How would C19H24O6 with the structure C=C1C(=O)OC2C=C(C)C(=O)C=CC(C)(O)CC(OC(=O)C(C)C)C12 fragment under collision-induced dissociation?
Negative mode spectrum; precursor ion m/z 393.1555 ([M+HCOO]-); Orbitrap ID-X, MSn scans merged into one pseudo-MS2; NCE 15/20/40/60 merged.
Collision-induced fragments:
44.9978 : 100; 87.0448 : 52; 217.1227 : 22; 215.1070 : 14; 199.1123 : 10; 57.0344 : 10; 259.0962 : 8; 393.1543 : 5; 173.0969 : 5; 175.1126 : 5; 261.1120 : 3; 159.0814 : 2
